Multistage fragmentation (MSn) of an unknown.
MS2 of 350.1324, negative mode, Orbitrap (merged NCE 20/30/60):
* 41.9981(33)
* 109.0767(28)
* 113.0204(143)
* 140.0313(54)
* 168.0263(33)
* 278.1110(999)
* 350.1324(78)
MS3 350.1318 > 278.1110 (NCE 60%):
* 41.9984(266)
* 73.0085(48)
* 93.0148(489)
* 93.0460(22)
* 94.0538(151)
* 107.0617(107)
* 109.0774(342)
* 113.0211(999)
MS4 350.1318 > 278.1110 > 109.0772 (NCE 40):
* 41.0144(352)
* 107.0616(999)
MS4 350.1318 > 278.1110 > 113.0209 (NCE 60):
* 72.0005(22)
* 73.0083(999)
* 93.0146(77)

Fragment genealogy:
C17H18F2N3O3- -(C3H4O2)-> C14H14F2N3O- -(C8H5F2NO)-> C6H9N2-
C17H18F2N3O3- -(C3H4O2)-> C14H14F2N3O- -(C8H11N3O)-> C6H3F2-
ADDUCT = [M-H]-
FORMULA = C17H19F2N3O3
SMILES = Cc1nn(C)c(C)c1C(=O)N(CCC(=O)O)Cc1ccc(F)c(F)c1
NAME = 3-{N-[(3,4-difluorophenyl)methyl]-1-(1,3,5-trimethyl-1H-pyrazol-4-yl)formamido}propanoic acid
